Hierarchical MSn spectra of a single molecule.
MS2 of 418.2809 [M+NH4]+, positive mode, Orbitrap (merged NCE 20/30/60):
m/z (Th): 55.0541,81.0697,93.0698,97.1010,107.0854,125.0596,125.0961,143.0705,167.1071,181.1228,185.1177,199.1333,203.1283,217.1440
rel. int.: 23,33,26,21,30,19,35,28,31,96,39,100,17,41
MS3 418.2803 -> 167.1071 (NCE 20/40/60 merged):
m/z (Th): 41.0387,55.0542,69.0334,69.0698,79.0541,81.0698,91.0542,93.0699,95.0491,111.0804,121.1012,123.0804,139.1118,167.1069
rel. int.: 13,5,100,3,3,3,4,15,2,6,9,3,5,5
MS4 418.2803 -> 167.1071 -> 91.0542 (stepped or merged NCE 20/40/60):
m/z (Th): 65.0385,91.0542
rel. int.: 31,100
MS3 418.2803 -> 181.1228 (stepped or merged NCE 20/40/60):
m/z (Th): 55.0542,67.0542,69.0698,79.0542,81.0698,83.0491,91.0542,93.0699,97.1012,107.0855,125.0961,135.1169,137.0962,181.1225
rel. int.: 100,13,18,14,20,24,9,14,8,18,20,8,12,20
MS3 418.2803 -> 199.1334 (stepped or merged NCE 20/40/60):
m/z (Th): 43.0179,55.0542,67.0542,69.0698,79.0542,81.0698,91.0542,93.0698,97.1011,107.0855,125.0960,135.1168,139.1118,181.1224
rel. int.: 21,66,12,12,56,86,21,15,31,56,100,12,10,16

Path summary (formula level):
C21H40NO7+ -(C11H25NO5)-> C10H15O2+ -(C3H8O2)-> C7H7+
C21H40NO7+ -(C10H23NO5)-> C11H17O2+
C21H40NO7+ -(C10H21NO4)-> C11H19O3+
- Neutral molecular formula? C21H36O7
- NP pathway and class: Polyketides / Polyethers / Macrotetrolides
- Structure, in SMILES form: CCC(O)CC1CCC(C(C)C(=O)OC(C)CC2CCC(C(C)C(=O)O)O2)O1
- Structure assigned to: Bonactin
